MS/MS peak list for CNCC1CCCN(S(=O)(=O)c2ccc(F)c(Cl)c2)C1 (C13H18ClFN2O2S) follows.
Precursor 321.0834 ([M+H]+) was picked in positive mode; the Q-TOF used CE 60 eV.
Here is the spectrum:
strong (>30%): 128.991 [C6H3ClF+]
medium (5-30%): 156.997 108.984 [C6H2Cl+] 82.065 [C5H8N+] 192.953 [C6H3ClFO2S+]
weak (<5%): 96.081 [C6H10N+] 74.016 93.014 [C6H2F+]
